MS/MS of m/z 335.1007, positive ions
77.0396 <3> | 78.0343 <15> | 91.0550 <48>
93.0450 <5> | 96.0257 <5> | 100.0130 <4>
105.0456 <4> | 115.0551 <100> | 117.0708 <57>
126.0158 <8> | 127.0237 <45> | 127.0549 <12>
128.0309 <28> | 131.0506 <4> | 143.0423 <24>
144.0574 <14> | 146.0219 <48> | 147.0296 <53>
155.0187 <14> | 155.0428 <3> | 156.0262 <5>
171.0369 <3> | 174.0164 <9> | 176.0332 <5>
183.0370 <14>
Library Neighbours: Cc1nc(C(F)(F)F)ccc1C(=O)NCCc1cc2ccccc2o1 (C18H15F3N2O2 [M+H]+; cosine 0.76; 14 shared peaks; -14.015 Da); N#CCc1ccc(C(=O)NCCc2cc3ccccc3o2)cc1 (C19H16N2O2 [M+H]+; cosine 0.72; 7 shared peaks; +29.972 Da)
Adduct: [M+H]+
Candidate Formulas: C9H15ClF4N6O (+0.7 ppm), C17H13F3N2O2 (+1.5 ppm), C9H18ClF3N6S (-6.0 ppm); 90 CHNOPSFCl formulas within 10 ppm
Formula: C17H13F3N2O2
Fragments: 176.0332 C7H5F3NO+; 174.0164 C7H3F3NO+; 147.0296 C6H4F3N+; 146.0219 C6H3F3N+; 144.0574 C10H8O+; 128.0309 C6H4F2N+; 93.0450 C5H5N2+; 78.0343 C5H4N+
Smiles: FC(F)(F)c1ccc(C(=O)NCCc2cc3ccccc3o2)cn1
Instrument: Bruker timsTOF Pro 2
Collision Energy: 60 eV
Ccs: 165.2
